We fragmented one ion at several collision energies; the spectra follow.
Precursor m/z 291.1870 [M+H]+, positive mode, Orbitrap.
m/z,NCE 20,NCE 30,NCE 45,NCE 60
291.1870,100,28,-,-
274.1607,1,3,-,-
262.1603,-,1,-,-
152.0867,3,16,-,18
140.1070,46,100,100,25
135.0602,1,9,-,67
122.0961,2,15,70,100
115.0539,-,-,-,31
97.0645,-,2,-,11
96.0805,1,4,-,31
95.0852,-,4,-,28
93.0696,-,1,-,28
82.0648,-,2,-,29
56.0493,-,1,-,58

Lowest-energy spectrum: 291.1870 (C17H24FN2O+) on top. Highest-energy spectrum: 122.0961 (C8H12N+) on top.
Fragments: 152.0867 C9H11FN+, 140.1070 C8H14NO+, 135.0602 C9H8F+, 122.0961 C8H12N+, 115.0539 C9H7+, 97.0645 C6H9O+, 96.0805 C6H10N+, 95.0852 C7H11+
Formula: C17H23FN2O
Name: N-[2-(3-fluorophenyl)cyclopropyl]-3-(piperidin-4-yl)propanamide
Smiles: O=C(CCC1CCNCC1)NC1CC1c1cccc(F)c1
